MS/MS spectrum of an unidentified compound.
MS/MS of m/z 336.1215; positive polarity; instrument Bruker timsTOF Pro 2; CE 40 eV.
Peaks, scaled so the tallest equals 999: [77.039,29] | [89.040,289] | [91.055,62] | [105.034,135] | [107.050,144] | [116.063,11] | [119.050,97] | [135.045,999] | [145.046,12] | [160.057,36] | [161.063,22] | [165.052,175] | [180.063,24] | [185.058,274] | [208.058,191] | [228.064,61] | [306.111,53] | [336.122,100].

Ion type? [M+H]+
Molecular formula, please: C18H16F3NO2
Which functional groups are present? amide; alcohol; benzene ring; trifluoromethyl
Name: {3-[5-(trifluoromethyl)-1,2,3,4-tetrahydroisoquinoline-2-carbonyl]phenyl}methanol
Proposed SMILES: O=C(c1cccc(CO)c1)N1CCc2c(cccc2C(F)(F)F)C1
